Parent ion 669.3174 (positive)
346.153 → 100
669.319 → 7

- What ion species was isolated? [2M+Na]+
- Elemental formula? C19H21N3O2
- formula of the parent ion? C38H42N6NaO4+
- Which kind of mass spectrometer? Bruker timsTOF Pro 2
- Collision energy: 20 eV
- Collision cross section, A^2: 252.9
